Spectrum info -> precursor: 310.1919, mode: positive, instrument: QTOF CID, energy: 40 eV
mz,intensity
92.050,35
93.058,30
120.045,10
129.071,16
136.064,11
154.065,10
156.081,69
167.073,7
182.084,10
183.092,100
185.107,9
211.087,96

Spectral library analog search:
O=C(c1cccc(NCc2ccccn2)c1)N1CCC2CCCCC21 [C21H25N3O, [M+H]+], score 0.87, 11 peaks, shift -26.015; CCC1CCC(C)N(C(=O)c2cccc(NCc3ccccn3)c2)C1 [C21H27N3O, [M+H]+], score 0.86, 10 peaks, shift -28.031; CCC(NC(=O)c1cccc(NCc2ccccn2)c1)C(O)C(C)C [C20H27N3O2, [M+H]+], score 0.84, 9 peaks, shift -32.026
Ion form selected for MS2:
[M+H]+
Possible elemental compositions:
C11H25ClFN7 (+0.7 ppm), C19H23N3O (+1.7 ppm), C11H27N5O3S (+3.8 ppm), C12H20FN9 (+6.6 ppm); 16 CHNOPSFCl formulas within 10 ppm
Which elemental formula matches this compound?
C19H23N3O
Interpreted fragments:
211.087 C13H11N2O+, 183.092 C12H11N2+, 182.084 C12H10N2+, 156.081 C11H10N+, 136.064 C7H8N2O+, 120.045 C7H6NO+, 93.058 C6H7N+, 92.050 C6H6N+
Which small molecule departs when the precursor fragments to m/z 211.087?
C6H13N
Candidate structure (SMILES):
O=C(NC1CCCCC1)c1cccc(NCc2ccccn2)c1
